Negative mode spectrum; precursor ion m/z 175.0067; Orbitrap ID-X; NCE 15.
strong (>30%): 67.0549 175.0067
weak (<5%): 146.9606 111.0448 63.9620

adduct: [M-H]-
candidate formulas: C9H5ClN2 (-0.8 ppm), C6H8O4S (-2.0 ppm), C4H2F2N4O2 (-3.4 ppm)
formula: C6H8O4S
precursor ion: C6H7O4S-
rdbe: 3
smiles: O=C(O)C1C2CS(=O)(=O)CC21
